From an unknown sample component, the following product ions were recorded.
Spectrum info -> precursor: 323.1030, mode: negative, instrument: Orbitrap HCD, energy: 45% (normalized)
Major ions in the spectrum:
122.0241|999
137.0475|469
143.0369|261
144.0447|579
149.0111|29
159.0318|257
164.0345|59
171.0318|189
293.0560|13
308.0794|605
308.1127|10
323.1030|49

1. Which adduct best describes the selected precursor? [M-H]-
2. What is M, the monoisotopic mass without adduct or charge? 324.1110
3. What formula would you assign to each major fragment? 308.0794 C17H12N2O4-; 171.0318 C10H5NO2-; 164.0345 C8H6NO3-; 144.0447 C9H6NO-; 143.0369 C9H5NO-; 137.0475 C7H7NO2-
4. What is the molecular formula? C18H16N2O4
5. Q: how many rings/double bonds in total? 12
6. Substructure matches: amide; methoxy; benzene ring; pyridine
7. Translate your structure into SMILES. COc1ccc(NC(=O)c2c[nH]c3ccccc3c2=O)c(OC)c1
